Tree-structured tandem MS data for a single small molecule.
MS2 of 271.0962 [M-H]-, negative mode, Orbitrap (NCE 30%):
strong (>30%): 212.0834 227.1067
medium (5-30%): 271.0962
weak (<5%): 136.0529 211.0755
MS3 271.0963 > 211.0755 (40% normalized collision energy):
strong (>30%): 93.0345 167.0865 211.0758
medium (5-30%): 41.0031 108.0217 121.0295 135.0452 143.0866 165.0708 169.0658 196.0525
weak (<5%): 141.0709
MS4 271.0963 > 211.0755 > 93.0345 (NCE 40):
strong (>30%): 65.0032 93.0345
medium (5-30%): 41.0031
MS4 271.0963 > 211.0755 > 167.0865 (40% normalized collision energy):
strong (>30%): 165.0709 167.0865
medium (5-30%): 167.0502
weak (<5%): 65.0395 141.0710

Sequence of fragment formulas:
C16H15O4- -(C2H4O2)-> C14H11O2- -(C8H6O)-> C6H5O-
C16H15O4- -(C2H4O2)-> C14H11O2- -(CO2)-> C13H11-
Formula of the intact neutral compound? C16H16O4. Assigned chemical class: Phenylpropanoids and polyketides > Stilbenes. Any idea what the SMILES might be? Oc1cc(OC)cc(CCc2ccccc2)c1C(=O)O.
